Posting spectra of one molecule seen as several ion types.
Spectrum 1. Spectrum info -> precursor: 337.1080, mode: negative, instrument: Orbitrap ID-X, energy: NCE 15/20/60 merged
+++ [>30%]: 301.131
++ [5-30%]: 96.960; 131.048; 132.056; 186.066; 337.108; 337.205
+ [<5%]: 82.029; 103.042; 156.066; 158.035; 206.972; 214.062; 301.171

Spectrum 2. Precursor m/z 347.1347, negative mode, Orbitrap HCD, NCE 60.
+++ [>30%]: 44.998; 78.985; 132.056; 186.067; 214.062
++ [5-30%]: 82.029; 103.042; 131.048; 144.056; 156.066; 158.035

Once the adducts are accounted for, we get 302.1386 from 337.1080 as [M+Cl]-, 302.1365 from 347.1347 as [M+HCOO]-.
{"formula": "C15H18N4O3", "fragments": "from the [M+Cl]- precursor, 301.131 C15H17N4O3-; 214.062 C11H8N3O2-; 186.066 C10H8N3O-; 132.056 C7H6N3-; 131.048 C7H5N3-", "smiles": "COCCN1CC(C(=O)Nc2ccc3[nH]ncc3c2)CC1=O"}
